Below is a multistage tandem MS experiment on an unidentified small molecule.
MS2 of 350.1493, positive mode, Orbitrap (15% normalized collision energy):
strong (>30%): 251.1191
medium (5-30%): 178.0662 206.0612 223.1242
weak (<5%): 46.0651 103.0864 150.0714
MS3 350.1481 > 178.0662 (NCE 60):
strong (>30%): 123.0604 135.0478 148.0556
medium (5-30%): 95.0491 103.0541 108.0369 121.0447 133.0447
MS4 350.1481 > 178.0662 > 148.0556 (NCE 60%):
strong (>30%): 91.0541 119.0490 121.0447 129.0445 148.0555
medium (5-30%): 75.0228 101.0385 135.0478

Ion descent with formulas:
C15H20F4N3O2+ -(C5H11F3N2O)-> C10H9FNO+ -(CH2O)-> C9H7FN+
The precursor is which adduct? [M+H]+. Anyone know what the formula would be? C15H19F4N3O2. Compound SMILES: CCNC(=O)CNC(=O)C(NCC(F)(F)F)c1ccc(F)cc1C.
